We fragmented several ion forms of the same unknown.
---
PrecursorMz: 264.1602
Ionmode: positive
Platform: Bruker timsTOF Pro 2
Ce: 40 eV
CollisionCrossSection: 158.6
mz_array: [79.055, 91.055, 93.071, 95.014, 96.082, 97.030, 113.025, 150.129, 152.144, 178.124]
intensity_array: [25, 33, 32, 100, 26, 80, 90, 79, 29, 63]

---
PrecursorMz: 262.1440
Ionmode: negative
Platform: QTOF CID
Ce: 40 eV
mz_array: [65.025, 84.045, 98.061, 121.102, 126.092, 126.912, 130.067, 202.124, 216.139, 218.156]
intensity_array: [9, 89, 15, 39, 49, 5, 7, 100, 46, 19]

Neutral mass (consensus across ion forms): 263.1529 from 264.1602 as [M+H]+; 263.1513 from 262.1440 as [M-H]-
Which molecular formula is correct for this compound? C15H21NO3. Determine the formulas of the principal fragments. from the [M+H]+ precursor, 178.124 C11H16NO+; 150.129 C10H16N+; 113.025 C5H5O3+; 97.030 C5H5O2+; 95.014 C5H3O2+. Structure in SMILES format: C1CC1(C(=O)O)C(=O)N1CCCC2(CC=CCC2)C1.
